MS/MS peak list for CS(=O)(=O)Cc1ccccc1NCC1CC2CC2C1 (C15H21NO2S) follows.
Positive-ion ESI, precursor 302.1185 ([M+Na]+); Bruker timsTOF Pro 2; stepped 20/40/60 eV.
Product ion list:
91.054 / 8 <C7H7+> | 118.067 / 11 | 120.081 / 30 <C8H10N+> | 130.065 / 13 <C9H8N+> | 144.080 / 23 <C10H10N+> | 158.098 / 8 | 159.104 / 22 <C11H13N+> | 200.143 / 100 <C14H18N+>
CCS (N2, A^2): 238.4
